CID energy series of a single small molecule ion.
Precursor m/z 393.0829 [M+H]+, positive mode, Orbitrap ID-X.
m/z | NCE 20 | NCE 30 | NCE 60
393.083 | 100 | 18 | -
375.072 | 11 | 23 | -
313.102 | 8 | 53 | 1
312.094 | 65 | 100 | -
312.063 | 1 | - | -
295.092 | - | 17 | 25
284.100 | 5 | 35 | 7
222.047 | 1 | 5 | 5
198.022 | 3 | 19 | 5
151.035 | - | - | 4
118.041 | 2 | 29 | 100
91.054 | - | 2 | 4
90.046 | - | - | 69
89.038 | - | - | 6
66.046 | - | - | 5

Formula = C17H14F2N4O3S
Smiles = NS(=O)(=O)Cc1ccc(C(=O)Nc2cc(-c3cc(F)cc(F)c3)[nH]n2)cc1
